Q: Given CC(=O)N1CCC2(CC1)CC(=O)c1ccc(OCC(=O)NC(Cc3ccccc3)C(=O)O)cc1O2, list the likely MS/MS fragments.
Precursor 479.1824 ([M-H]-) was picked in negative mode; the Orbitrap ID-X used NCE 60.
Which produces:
91.0181; 0.128
109.0286; 0.101
135.0078; 0.278
153.0183; 0.122
161.0598; 0.063
185.0598; 0.033
203.0705; 0.027
232.0962; 0.026
274.1073; 1.000
